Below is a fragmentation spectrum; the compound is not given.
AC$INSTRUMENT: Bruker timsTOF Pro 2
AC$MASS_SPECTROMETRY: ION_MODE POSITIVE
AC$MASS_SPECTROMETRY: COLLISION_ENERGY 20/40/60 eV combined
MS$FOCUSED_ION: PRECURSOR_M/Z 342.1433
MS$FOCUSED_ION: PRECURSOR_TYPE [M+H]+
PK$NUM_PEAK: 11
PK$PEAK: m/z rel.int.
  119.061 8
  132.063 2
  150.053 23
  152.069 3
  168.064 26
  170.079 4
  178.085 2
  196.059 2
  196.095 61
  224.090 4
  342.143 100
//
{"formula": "C16H18F3N3O2", "smiles": "CC(C(=O)N1CCC(O)(C(F)(F)F)CC1)n1cnc2ccccc21"}
